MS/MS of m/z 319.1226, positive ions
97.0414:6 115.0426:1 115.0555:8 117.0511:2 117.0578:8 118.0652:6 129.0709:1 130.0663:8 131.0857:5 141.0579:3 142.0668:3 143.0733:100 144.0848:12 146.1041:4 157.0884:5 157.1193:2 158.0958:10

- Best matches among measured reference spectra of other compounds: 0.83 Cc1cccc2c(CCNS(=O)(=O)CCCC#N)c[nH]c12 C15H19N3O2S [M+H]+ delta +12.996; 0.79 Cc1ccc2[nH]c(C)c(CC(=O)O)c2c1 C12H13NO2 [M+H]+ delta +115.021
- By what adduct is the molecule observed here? [M+H]+
- Anyone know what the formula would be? C15H18N4O2S
- Formula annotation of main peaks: 158.0958 C11H12N+; 143.0733 C10H9N+; 130.0663 C9H8N+; 117.0578 C8H7N+; 115.0555 C9H7+
- What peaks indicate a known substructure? 130.0663 = indolylmethyl (quinolinium)
- Predicted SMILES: Cc1cccc2[nH]cc(CCNS(=O)(=O)c3cnn(C)c3)c12
- Give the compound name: 1-methyl-N-[2-(4-methyl-1H-indol-3-yl)ethyl]-1H-pyrazole-4-sulfonamide
- MS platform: Bruker timsTOF Pro 2
- Collision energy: 60 eV
- Collision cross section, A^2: 242.2
